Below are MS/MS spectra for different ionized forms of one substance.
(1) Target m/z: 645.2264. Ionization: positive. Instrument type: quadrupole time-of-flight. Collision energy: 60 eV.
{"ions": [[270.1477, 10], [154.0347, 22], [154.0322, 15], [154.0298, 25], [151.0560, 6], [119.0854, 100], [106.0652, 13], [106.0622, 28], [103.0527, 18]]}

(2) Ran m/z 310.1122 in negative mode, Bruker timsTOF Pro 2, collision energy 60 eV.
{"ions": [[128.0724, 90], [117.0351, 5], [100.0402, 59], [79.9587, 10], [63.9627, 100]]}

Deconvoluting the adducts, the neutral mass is 311.1186 from 645.2264 as [2M+Na]+, 311.1195 from 310.1122 as [M-H]-.
MolecularFormula: C15H21NO4S. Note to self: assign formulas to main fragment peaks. from the [M-H]- precursor, 128.0724 C6H10NO2-; 100.0402 C4H6NO2-; 79.9587 O3S-; 63.9627 O2S-. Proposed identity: 2-[N-cyclobutyl(4-ethylphenyl)methanesulfonamido]acetic acid. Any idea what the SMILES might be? c1(CS(=O)(=O)N(CC(=O)O)C2CCC2)ccc(CC)cc1.
